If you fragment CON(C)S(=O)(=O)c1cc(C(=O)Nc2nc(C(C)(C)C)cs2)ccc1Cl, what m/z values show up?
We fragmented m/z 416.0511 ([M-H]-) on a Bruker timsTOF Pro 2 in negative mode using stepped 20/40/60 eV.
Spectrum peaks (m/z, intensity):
**BIG PEAKS, 30-100%** 277.0218 [C13H10ClN2OS-] / 292.0449 / 416.0518 [C16H19ClN3O4S2-]
**MID-SIZE PEAKS, 5-30%** 234.9746 [C10H4ClN2OS-] / 291.0374 [C14H12ClN2OS-]
**SMALL PEAKS, 0-5%** 154.0580 / 172.0109 / 179.0015 / 241.0442 [C13H9N2OS-] / 259.0649 / 264.0492
Collision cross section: 200.9
